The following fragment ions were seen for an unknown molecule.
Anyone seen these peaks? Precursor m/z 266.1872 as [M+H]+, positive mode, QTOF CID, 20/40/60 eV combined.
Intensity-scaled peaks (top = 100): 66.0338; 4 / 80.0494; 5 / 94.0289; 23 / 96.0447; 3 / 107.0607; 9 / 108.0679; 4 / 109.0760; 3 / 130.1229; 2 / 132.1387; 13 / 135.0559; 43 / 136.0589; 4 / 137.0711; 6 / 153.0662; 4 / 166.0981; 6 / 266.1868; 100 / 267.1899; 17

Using [M+H]+, the arithmetic 266.1872 - 1.0073 gives 265.1799 Da for M.
8 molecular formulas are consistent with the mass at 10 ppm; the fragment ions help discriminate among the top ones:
C11H24FN3O3 -0.9 ppm, 10%
C12H28NO3P -2.9 ppm, 10%
C14H23N3O2 +3.4 ppm, 86%
C9H24ClN7 +6.6 ppm, 51%
C7H20FN9O +9.2 ppm, 16%
Best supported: C14H23N3O2, mass error +3.4 ppm, RDBE 5.
Sub-formulas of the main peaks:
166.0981 C8H12N3O+, loss of C6H12O
137.0711 C7H9N2O+, loss of C7H15NO
135.0559 C7H7N2O+, loss of C7H17NO
132.1387 C7H18NO+, loss of C7H6N2O
107.0607 C6H7N2+, loss of C8H17NO2
Give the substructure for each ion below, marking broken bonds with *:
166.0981 *N(C)C(=O)c1cnc(C)nc1C
137.0711 *C(=O)c1cnc(C)nc1C
135.0559 *C(=O)c1cnc(C)nc1C
132.1387 *N(C)C(CO)C(C)(C)C
Everything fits Cc1ncc(C(=O)N(C)C(CO)C(C)(C)C)c(C)n1, a C14H23N3O2 molecule.
